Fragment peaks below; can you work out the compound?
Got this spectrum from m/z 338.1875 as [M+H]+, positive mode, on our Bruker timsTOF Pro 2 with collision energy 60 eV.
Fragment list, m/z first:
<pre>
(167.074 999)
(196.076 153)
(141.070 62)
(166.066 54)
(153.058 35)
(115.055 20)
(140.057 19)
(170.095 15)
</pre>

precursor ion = C20H24N3O2+
fragments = 196.076 C13H10NO+; 167.074 C12H9N+; 166.066 C12H8N+; 153.058 C11H7N+
formula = C20H23N3O2
rdbe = 11
smiles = Cc1c(C(=O)NC2CCCC(C(N)=O)C2)cccc1-c1ccccn1
